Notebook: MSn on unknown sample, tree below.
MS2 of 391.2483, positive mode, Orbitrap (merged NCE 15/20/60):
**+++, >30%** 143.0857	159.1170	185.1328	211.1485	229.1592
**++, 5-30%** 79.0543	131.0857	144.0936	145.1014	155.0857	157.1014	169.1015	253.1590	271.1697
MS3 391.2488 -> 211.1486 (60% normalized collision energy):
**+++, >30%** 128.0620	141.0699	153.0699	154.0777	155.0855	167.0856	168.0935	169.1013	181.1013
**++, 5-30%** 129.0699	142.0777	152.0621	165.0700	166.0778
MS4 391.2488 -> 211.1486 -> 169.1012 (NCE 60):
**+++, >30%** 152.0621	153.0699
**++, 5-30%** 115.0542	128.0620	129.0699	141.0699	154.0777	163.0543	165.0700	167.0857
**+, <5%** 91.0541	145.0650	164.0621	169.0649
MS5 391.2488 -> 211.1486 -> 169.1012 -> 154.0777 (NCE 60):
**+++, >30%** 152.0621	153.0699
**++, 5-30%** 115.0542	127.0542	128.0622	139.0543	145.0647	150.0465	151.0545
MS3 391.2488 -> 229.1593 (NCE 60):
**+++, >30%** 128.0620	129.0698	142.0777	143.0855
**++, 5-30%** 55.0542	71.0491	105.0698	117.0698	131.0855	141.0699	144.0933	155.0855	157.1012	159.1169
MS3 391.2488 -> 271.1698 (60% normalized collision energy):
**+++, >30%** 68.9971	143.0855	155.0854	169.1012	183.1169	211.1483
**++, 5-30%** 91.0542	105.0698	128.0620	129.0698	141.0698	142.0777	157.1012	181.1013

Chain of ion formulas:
C23H35O5+ -(C7H16O5)-> C16H19+ -(C3H6)-> C13H13+ -(CH3)-> C12H10+
C23H35O5+ -(C7H14O4)-> C16H21O+
C23H35O5+ -(C5H12O3)-> C18H23O2+
By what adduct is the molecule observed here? [M+H]+. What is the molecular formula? C23H34O5. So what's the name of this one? Mevastatin. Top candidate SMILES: CCC(C)C(=O)OC1CCC=C2C=CC(C)C(CCC3CC(O)CC(=O)O3)C21.
